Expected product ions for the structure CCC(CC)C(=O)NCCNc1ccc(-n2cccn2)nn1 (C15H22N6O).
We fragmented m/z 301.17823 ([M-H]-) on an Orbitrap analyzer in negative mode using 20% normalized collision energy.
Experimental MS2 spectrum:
114.09175; 4.4 <C6H12NO->
160.06191; 26.5 <C7H6N5->
203.10396; 14.3 <C9H11N6->
301.17704; 100.0 <C15H21N6O->
